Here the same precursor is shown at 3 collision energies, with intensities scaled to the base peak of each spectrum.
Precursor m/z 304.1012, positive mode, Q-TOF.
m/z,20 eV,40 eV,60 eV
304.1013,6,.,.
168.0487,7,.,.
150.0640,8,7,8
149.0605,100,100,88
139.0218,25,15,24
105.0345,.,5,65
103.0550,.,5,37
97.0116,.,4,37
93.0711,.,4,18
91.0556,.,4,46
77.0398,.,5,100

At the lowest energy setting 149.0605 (C9H9O2+) is the base peak; at the highest, 77.0398 (C6H5+) is.
Ionization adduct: [M+H]+. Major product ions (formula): 149.0605 C9H9O2+; 139.0218 C7H7OS+; 105.0345 C7H5O+; 103.0550 C8H7+; 97.0116 C5H5S+; 93.0711 C7H9+; 91.0556 C7H7+; 77.0398 C6H5+. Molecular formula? C16H17NO3S. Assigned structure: O=C(CCc1ccsc1)NCc1cccc2c1OCCO2.
